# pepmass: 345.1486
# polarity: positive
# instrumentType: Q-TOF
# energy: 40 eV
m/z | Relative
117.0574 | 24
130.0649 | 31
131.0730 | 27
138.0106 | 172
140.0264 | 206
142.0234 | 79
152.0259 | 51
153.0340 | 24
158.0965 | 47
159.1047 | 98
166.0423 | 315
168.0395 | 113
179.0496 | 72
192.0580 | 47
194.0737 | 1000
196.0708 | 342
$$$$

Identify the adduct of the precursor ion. [M+H]+
Monoisotopic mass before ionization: 344.1404
Which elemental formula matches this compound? C18H21ClN4O
Label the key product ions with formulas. 194.0737 C11H13ClN+; 166.0423 C9H9ClN+; 140.0264 C7H7ClN+
Annotated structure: Cc1cnc(C(=O)N(C)C2CCN(c3ccc(Cl)cc3)CC2)cn1
